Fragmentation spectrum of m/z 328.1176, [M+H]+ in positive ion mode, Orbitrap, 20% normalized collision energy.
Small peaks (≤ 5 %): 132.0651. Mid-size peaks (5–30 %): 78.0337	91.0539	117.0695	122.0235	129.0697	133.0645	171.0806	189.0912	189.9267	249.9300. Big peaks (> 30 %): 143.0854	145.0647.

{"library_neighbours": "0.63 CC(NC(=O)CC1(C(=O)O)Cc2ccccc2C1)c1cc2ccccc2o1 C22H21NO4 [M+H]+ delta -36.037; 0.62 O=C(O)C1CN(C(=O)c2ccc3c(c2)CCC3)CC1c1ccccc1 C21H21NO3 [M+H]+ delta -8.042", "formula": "C18H17NO5", "fragments": "145.0647 C10H9O+; 143.0854 C11H11+; 133.0645 C9H9O+", "diagnostic_ions": "91.0539 = benzyl/tropylium", "groups": "lactone, nitro, benzene ring", "smiles": "O=C1OC(COc2ccccc2[N+](=O)[O-])CC1Cc1ccccc1", "name": "3BDO"}
